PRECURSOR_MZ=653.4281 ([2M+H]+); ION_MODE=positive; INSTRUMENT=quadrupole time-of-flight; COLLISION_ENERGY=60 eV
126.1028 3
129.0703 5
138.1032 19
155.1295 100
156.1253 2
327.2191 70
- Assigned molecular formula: C19H26N4O
- Assign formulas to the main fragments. 327.2191 C19H27N4O+, 155.1295 C7H15N4+, 138.1032 C7H12N3+
- Does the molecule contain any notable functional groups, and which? amide; benzene ring
- Structure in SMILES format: CC(C)c1nnc(CNC(=O)CC2CCc3ccccc3C2)n1C
